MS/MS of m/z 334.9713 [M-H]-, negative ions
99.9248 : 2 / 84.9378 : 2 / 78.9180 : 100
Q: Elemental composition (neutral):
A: C10H13BrN2O4S
Q: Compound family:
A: Organoheterocyclic compounds > Azoles > Thiazoles
Q: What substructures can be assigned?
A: ester; methoxy; carbamate; thiazole; aryl bromide
Q: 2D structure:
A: COC(=O)c1nc(NC(=O)OC(C)(C)C)sc1Br
Q: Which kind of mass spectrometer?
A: Orbitrap ID-X
Q: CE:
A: NCE 60
